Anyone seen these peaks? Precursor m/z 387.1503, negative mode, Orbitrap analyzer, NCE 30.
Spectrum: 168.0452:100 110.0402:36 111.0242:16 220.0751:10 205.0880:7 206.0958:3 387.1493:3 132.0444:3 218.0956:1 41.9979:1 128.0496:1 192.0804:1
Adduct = [M-H]-
Formula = C24H21FN2O2
Smiles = O=C(COc1ccc(F)cc1)NCC(c1ccccc1)c1c[nH]c2ccccc12
